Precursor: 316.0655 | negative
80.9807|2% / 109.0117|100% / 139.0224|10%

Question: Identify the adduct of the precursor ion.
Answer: [M-H]-
Question: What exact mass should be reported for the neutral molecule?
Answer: 317.0722
Question: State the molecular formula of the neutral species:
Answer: C16H15NO4S
Question: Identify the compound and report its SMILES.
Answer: C1OCCc2sc(C(=O)Nc3ccccc3CC(=O)O)cc21
Question: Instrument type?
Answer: Bruker timsTOF Pro 2
Question: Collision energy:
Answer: 60 eV
Question: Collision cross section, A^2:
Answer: 178.3
